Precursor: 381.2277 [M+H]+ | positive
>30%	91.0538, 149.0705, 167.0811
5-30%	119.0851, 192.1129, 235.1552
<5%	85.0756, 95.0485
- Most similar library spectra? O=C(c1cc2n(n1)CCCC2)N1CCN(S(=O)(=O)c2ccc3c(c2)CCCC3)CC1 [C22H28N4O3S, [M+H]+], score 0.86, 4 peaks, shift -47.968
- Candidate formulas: C17H28F4N4O (+1.3 ppm), C22H28N4O2 (-2.1 ppm), C15H28N10S (-3.9 ppm); 24 CHNOPSFCl formulas within 5 ppm
- Molecular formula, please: C22H28N4O2
- Annotate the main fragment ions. 235.1552 C12H19N4O+; 192.1129 C10H14N3O+; 149.0705 C8H9N2O+; 119.0851 C9H11+; 91.0538 C7H7+
- Structure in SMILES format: c1(C(=O)N2CCN(C(=O)C(CC)c3ccccc3)CC2)cc2n(n1)CCCC2
- MS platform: Orbitrap ID-X
- Energy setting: NCE 60
